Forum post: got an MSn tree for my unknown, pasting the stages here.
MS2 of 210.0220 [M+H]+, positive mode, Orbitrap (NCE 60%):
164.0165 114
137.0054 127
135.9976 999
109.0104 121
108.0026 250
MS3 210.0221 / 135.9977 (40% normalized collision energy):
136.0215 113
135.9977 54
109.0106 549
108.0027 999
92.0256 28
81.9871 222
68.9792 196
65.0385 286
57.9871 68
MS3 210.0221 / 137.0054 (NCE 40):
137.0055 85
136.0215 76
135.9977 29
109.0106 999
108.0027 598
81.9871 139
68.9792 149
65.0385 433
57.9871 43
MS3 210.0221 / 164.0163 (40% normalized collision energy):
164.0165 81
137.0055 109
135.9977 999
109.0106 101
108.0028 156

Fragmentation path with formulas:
C9H8NO3S+, minus CH2O2 gives C8H6NOS+
Formula	C9H7NO3S
Smiles	O=C(O)Cn1sc2ccccc2c1=O
